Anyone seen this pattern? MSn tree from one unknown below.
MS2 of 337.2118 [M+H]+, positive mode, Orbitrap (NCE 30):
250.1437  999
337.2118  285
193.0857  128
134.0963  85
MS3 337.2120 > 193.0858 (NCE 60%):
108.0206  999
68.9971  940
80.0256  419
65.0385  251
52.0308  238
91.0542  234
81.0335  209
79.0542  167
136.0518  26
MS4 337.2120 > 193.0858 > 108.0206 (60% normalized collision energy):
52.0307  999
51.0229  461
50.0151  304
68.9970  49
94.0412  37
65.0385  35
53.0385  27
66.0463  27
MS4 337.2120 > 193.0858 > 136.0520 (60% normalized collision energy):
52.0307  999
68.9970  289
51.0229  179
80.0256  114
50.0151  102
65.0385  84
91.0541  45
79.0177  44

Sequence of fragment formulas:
C18H29N2O4+ -(C7H16N2O)-> C11H13O3+ -(C3H5O)-> C8H8O2+
FORMULA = C18H28N2O4
SMILES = CCOc1cc(OCC)cc(C(=O)NCCCN2CCOCC2)c1
